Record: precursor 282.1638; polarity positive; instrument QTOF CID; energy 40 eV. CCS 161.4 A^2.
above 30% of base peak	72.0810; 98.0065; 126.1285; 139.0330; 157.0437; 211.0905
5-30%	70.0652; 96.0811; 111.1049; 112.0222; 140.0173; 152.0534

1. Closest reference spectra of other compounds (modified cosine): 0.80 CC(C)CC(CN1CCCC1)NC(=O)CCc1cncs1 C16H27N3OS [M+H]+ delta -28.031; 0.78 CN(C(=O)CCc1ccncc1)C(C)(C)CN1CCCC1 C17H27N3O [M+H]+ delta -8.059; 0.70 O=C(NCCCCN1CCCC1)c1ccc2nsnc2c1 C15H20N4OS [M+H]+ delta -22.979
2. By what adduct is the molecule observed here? [M+H]+
3. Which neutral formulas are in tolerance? C14H23N3OS (+1.2 ppm), C13H25ClFNO2 (+2.6 ppm), C12H25FNO3P (+3.3 ppm), C16H21F2NO (-9.2 ppm); 15 CHNOPSFCl formulas within 10 ppm
4. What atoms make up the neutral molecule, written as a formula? C14H23N3OS
5. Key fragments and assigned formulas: 211.0905 C10H15N2OS+, 157.0437 C6H9N2OS+, 140.0173 C6H6NOS+, 139.0330 C6H7N2S+, 126.1285 C8H16N+, 111.1049 C7H13N+, 98.0065 C4H4NS+, 72.0810 C4H10N+
6. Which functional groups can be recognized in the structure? amide; tertiary amine; pyrrolidine; thiazole
7. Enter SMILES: CC(C)(CN1CCCC1)NC(=O)CCc1cncs1
